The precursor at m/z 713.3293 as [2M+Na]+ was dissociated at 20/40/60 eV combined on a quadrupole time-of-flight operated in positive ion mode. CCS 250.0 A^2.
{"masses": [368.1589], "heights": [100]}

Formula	C18H23N3O4
Precursor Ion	C36H46N6NaO8+
Fragments	368.1589 C18H23N3NaO4+
